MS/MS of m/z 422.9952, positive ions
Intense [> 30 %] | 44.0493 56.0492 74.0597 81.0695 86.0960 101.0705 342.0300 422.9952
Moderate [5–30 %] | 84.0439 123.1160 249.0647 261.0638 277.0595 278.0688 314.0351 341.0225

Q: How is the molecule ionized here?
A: [M+H]+
Q: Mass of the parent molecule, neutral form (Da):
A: 421.9879
Q: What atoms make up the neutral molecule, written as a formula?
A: C16H10N2O8S2
Q: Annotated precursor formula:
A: C16H11N2O8S2+
Q: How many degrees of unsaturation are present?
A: 13
Q: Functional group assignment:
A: ketone; sulfonic acid; benzene ring; indole
Q: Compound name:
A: Indigotindisulfonic acid
Q: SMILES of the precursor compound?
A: O=C1C(c2[nH]c3ccc(S(=O)(=O)O)cc3c2O)=Nc2ccc(S(=O)(=O)O)cc21
Q: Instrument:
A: Orbitrap ID-X
Q: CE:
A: 45% (normalized)
